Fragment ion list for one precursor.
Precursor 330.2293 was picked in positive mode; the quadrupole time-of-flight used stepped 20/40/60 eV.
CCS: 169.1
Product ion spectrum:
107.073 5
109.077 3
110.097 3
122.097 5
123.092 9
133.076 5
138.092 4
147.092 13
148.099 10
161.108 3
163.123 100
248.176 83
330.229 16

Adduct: [M+H]+
Precursor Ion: C18H28N5O+
Formula: C18H27N5O
Rdbe: 8
Smiles: Cc1nn(C)c(C)c1C1CCCN1C(=O)CCCn1ccnc1C
